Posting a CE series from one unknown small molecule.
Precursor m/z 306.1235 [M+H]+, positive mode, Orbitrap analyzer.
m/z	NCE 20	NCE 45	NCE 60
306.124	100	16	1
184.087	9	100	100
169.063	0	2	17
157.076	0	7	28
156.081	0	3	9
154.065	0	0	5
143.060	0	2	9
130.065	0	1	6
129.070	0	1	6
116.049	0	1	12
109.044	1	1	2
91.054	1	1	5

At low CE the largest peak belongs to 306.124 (C18H16N3O2+); by high CE, 184.087 (C11H10N3+) is largest.
FORMULA	C18H15N3O2
SMILES	Cc1cc2n(n1)C(c1ccc3c(c1)OCO3)Nc1ccccc1-2
